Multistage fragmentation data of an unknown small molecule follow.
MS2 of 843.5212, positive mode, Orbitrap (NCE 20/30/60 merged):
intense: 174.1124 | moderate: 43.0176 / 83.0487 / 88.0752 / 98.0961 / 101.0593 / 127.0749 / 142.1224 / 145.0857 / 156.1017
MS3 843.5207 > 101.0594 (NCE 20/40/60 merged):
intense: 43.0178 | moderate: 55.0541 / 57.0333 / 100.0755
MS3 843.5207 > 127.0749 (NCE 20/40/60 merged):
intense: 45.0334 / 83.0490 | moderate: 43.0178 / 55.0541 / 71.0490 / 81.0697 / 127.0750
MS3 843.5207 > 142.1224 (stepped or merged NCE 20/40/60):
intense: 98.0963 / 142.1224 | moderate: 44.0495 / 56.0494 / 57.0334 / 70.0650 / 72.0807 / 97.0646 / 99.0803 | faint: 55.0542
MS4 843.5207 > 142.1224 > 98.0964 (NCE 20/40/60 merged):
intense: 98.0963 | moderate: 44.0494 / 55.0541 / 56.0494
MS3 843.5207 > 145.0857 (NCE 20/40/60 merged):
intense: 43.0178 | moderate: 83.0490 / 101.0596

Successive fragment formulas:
C43H75N2O14+ -(C38H66N2O12)-> C5H9O2+
C43H75N2O14+ -(C36H64N2O12)-> C7H11O2+
C43H75N2O14+ -(C35H59NO13)-> C8H16NO+ -(C2H4O)-> C6H12N+
C43H75N2O14+ -(C36H62N2O11)-> C7H13O3+
What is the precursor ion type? [M+H]+. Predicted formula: C43H74N2O14. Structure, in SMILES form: C1(OC)C(O)CC(=O)OC(C)CC=CC=CC(OC2CCC(N(C)C)C(C)O2)C(C)CC(CC=O)C1OC1OC(C)C(OC2CC(C)(O)C(O)C(C)O2)C(N(C)C)C1O. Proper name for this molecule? Spiramycin. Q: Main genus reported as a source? Streptomyces.
